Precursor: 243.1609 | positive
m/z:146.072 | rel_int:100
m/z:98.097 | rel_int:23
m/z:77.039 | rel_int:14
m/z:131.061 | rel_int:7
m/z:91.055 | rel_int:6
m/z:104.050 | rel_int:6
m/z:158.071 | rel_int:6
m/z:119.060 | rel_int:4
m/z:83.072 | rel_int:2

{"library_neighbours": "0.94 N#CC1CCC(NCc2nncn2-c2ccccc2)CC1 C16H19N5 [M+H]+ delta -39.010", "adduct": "[M+H-CH3OH]+", "neutral_mass": "274.1794", "formula": "C15H22N4O", "smiles": "CCC(C)(CNCc1nncn1-c1ccccc1)OC", "instrument": "Bruker timsTOF Pro 2", "collision_energy": "40 eV", "ccs": "161.3"}
